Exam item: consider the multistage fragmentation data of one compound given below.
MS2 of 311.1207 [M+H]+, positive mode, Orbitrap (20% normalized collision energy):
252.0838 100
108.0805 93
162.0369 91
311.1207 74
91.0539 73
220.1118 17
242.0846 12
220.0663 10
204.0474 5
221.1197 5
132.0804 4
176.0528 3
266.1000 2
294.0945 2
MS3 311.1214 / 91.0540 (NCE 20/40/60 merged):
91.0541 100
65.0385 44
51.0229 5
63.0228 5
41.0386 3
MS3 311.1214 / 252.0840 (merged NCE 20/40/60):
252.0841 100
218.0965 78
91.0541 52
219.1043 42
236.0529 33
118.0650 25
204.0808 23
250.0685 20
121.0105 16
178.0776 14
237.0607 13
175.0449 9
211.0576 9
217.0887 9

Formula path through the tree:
C18H19N2OS+, minus C11H12N2OS gives C7H7+
C18H19N2OS+, minus C2H5NO gives C16H14NS+
Formula	C18H18N2OS
Smiles	Cn1cc(SCC(=O)NCc2ccccc2)c2ccccc21
